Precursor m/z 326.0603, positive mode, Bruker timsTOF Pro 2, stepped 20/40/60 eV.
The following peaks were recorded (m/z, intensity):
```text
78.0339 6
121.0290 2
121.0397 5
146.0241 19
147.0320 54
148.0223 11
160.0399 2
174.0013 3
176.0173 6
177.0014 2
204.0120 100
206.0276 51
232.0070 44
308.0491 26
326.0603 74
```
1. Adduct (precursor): [M+H]+
2. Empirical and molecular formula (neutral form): C16H11N3O3S
3. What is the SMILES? O=C(Nc1ccccn1)c1cnc(-c2ccc3c(c2)OCO3)s1
